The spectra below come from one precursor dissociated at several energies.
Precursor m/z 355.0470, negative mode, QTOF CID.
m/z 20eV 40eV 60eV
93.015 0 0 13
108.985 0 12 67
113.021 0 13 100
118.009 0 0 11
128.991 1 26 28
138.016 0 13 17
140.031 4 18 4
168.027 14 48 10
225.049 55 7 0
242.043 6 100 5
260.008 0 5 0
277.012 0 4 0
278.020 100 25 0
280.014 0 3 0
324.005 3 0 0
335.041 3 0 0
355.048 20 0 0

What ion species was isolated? [M-H]-
Major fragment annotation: 168.027 C8H4F2NO-; 140.031 C7H4F2N-; 138.016 C7H2F2N-; 128.991 C6H3ClF-; 118.009 C7HFN-; 113.021 C6H3F2-; 108.985 C6H2Cl-; 93.015 C6H2F-
What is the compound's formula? C16H12ClF3N2O2
Can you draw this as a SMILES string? CNC(=O)C(NC(=O)c1ccc(Cl)cc1F)c1ccc(F)c(F)c1
Best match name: 2-[(4-chloro-2-fluorophenyl)formamido]-2-(3,4-difluorophenyl)-N-methylacetamide
